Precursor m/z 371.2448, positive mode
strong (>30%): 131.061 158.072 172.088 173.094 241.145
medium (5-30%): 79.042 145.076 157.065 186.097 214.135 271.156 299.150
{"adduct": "[M+H]+", "candidate_formulas": "C21H30N4O2 (+1.7 ppm), C16H30F4N4O (+5.3 ppm), C20H34O6 (+5.4 ppm), C18H36F2O3S (+5.9 ppm), C19H29F3N4 (+8.4 ppm); 36 CHNOPSFCl formulas within 10 ppm", "formula": "C21H30N4O2", "groups": "amide, methoxy, pyridine, pyrazole", "smiles": "COC(CC(C)C)C(=O)N1Cc2cnn(-c3ccncc3)c2CC(C)(C)C1", "instrument": "Bruker timsTOF Pro 2", "collision_energy": "60 eV", "ccs": "199.8"}
